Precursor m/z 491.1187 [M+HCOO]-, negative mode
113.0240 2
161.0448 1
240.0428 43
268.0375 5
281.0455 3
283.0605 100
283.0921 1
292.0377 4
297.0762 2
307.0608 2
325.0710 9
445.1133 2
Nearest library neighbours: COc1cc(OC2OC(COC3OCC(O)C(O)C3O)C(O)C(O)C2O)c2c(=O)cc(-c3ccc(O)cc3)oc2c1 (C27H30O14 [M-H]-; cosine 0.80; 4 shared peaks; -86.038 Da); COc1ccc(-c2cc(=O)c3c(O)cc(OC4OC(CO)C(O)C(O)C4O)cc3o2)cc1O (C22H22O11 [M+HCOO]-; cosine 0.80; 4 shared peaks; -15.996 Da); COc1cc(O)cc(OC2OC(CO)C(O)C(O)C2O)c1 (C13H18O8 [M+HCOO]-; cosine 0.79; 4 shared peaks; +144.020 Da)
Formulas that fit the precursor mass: C11H15F5N10O4 (+1.6 ppm), C22H22O10 (-1.8 ppm), C25H20FN2O3P (+2.1 ppm), C12H24Cl2F4N6O3 (-4.1 ppm); 159 CHNOPSFCl formulas within 5 ppm
Deduce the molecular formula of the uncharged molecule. C22H22O10
Molecular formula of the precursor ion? C23H23O12-
Any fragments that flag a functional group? 113.0240 = hexuronic-acid or hexose ring fragment
Is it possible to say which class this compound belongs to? Benzenoids / Anthracenes
Biosynthesis-based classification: Polyketides > Polycyclic aromatic polyketides
Key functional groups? ketone, phenol, alcohol, methoxy, glycoside, benzene ring
Output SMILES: c1c(OC)cc2c(c1OC1OC(CO)C(O)C(O)C1O)C(=O)c1c(O)cc(C)cc1C2=O
Compound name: Rheochrysin
MS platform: Orbitrap ID-X
Which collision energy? NCE 15/20/60 merged
